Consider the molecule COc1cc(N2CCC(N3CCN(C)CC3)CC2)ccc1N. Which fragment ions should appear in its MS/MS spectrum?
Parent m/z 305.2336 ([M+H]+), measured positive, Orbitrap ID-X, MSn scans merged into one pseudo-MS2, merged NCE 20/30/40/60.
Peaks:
strong (>30%): 190.1100 205.1336
medium (5-30%): 55.0542 107.0603 135.0553 136.0756 145.0759 150.0787 151.0865 173.1074 174.1152 305.2336
